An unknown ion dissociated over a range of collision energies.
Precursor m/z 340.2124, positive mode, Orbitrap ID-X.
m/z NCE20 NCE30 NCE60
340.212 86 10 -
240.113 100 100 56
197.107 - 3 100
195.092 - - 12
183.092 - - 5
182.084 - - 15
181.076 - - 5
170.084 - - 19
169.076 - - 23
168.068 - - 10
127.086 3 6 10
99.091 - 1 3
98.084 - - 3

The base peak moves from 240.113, C14H14N3O+, at the lowest energy to 197.107, C13H13N2+, at the highest.
So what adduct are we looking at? [M+H]+. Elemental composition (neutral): C19H25N5O. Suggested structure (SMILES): CN1CCN(C(=O)N2CCC(c3ccc4cccnc4n3)CC2)CC1.
